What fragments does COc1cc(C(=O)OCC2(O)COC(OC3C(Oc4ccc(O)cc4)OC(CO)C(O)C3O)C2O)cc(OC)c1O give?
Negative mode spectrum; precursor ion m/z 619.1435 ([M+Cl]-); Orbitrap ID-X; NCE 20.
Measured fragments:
197.045: 1.000 C9H9O5-, 583.168: 0.059 C26H31O15-
